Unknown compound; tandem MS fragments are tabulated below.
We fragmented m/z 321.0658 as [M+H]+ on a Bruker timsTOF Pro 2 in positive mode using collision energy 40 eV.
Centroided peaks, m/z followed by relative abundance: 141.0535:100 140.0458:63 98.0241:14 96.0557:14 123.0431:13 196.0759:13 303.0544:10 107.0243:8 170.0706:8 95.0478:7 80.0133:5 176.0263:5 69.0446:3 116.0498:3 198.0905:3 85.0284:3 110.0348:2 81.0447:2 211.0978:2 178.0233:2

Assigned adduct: [M+H]+. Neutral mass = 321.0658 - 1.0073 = 320.0585 Da.
Formula: C13H12N4O4S, +1.9 ppm, RDBE 10 (one of 87 candidates at 10 ppm).
Identify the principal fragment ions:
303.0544 C13H11N4O3S+, loss of water (H2O)
140.0458 C5H6N3O2+, loss of C8H7NO2S
107.0243 C5H3N2O+, loss of C8H10N2O3S
96.0557 C4H6N3+, loss of C9H7NO4S
69.0446 C3H5N2+, loss of C10H8N2O4S
Here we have 3-(2-cyano-3-methylbenzenesulfonamido)-1-methyl-1H-pyrazole-5-carboxylic acid, C13H12N4O4S, whose SMILES is Cc1cccc(S(=O)(=O)Nc2cc(C(=O)O)n(C)n2)c1C#N.
